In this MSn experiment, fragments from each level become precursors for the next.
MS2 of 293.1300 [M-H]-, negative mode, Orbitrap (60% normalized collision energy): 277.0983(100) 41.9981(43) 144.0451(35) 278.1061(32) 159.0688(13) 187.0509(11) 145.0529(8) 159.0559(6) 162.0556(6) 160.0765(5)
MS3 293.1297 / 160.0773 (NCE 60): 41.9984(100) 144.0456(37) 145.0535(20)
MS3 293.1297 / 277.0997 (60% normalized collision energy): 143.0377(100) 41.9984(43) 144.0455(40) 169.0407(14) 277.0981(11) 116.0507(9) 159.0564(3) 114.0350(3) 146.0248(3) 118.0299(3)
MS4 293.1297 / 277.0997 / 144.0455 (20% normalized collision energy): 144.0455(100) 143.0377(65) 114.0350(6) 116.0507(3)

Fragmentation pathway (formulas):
C18H17N2O2-, minus C8H7NO gives C10H10NO-
C18H17N2O2-, minus CH4 gives C17H13N2O2-, minus C8H7NO gives C9H6NO-
From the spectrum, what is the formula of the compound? C18H18N2O2. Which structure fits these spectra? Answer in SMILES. CC1(C)C(=O)Nc2cc(C(=O)NCc3ccccc3)ccc21.
